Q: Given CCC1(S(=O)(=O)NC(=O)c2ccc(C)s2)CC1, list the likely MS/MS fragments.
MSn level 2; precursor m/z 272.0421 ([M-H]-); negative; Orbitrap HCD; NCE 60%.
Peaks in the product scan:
**S > 30 %** 97.011
**M 5–30 %** 41.998 56.980
**W ≤ 5 %** 63.962 96.003
